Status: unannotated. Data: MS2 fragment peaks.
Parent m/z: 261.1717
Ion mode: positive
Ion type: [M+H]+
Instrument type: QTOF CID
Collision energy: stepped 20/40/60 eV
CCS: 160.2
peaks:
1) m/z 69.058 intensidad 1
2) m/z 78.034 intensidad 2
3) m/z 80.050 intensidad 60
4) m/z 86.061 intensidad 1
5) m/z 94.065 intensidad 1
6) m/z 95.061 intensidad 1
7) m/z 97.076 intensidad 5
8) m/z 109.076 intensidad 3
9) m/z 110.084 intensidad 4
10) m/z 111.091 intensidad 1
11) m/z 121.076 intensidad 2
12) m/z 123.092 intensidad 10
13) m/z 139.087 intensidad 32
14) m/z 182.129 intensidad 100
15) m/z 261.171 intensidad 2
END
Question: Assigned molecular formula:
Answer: C14H20N4O
Question: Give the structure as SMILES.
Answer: Cc1n[nH]c(C)c1C1COCCN1Cc1cc[nH]c1
